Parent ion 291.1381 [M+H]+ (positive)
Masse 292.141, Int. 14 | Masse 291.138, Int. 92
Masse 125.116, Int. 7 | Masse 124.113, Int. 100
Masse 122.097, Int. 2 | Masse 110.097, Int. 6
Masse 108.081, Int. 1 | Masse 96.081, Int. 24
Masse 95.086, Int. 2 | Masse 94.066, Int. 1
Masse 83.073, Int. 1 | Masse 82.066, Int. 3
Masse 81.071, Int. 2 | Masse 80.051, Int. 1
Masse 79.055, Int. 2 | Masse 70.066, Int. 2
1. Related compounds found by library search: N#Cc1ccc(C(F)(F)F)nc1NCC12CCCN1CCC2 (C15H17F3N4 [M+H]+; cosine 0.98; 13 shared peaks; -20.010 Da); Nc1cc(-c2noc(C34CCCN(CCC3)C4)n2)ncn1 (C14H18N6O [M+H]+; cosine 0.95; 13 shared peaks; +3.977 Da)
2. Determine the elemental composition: C15H19ClN4
3. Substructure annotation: tertiary amine, nitrile, pyridine, pyrrolidine, aryl chloride
4. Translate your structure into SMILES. Cc1nc(NCC23CCCN2CCC3)c(Cl)cc1C#N
5. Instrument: Bruker timsTOF Pro 2
6. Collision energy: stepped 20/40/60 eV
